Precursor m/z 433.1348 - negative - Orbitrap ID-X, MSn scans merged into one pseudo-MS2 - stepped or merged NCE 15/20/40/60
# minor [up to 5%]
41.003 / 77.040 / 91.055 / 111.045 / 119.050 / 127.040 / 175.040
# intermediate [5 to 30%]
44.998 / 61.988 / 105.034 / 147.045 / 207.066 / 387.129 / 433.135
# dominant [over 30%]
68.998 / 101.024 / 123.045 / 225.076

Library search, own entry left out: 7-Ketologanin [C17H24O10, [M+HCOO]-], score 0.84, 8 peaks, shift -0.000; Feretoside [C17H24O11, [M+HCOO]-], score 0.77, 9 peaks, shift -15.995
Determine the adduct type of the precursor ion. [M+HCOO]-
Candidate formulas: C17H24O10 (-0.9 ppm), C10H23F2N8O2PS (-1.1 ppm), C13H23ClF6N2O2 (+3.5 ppm), C16H28ClF2O4P (-4.1 ppm); 63 CHNOPSFCl formulas within 5 ppm
So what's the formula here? C17H24O10
Assign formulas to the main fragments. 225.076 C11H13O5-, 123.045 C7H7O2-, 101.024 C4H5O3-, 68.998 C3HO2-, 44.998 CHO2-
What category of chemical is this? Prenol lipids / Terpene glycosides
Biosynthetic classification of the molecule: Terpenoids; Monoterpenoids
What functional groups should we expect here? ester; alcohol; methoxy; glycoside
Which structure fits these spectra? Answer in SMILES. COC(=O)C1=COC(OC2OC(CO)C(O)C(O)C2O)C2C(CO)=CCC12
Name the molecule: Geniposide
What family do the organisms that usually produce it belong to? Rubiaceae
